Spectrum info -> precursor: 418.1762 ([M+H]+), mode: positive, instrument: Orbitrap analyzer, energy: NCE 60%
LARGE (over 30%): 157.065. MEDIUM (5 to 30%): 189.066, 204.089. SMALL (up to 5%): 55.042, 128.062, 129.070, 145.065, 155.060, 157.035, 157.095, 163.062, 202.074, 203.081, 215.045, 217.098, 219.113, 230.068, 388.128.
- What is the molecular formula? C24H23N3O4
- Annotated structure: COc1ccc(OC)c(-c2cc(C(=O)NCc3ccc(-c4ccoc4)cc3)n(C)n2)c1
